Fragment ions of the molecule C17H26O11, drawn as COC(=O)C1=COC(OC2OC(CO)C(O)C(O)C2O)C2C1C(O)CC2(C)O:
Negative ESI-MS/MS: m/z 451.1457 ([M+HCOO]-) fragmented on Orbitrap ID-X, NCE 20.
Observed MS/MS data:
44.9980/0.37 CHO2-;101.0245/0.03 C4H5O3-;179.0349/0.05 C9H7O4-;243.0865/1.00 C11H15O6-;405.1386/0.19 C17H25O11-;451.1436/0.06
